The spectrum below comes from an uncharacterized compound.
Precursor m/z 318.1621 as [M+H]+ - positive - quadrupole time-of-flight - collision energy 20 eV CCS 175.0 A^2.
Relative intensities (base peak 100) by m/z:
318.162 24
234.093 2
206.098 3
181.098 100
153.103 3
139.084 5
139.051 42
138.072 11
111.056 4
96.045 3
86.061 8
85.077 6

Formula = C17H20FN3O2
Groups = amide, benzene ring, aryl fluoride
Smiles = CCCc1noc(CCCC(=O)N2CCc3ccc(F)cc32)n1
